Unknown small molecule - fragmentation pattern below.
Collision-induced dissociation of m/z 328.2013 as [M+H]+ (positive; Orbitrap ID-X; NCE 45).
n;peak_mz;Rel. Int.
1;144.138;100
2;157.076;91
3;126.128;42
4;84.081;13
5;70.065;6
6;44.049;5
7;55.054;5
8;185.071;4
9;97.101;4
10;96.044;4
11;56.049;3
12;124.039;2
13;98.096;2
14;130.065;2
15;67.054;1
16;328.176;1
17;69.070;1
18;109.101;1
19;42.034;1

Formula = C19H25N3O2
Groups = amide; alcohol; benzene ring; piperidine; pyrazole
Smiles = CCC1(CO)CCN(C(=O)Cc2ccn(-c3ccccc3)n2)CC1
